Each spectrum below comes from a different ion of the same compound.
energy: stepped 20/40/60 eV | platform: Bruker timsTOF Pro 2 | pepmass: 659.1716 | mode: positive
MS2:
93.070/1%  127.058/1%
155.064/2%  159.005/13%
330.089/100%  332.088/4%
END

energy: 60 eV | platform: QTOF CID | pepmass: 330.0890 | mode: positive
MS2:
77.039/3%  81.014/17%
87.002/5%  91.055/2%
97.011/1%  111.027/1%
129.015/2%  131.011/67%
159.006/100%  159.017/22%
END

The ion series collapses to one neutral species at 329.0822 from 659.1716 as [2M+H]+; 329.0817 from 330.0890 as [M+H]+.
Formula	C14H14F3N3OS
Fragments	from the [M+H]+ precursor, 159.006 C7H2F3O+; 131.011 C6H2F3+; 87.002 C2H3N2S+; 77.039 C6H5+
Smiles	CC(C)(C)c1nnc(CNC(=O)c2ccc(F)c(F)c2F)s1
